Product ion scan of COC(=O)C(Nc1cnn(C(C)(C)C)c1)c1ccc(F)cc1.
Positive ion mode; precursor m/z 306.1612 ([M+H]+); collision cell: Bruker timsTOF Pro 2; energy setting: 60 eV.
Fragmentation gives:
'83.0298': 4, '83.0483': 25, '91.0548': 12, '94.0405': 3, '95.0299': 20, '109.0456': 100, '111.0608': 8, '122.0407': 5, '123.0253': 35, '136.0563': 9, '139.0563': 86, '163.0673': 13, '190.0784': 9
CCS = 175.2
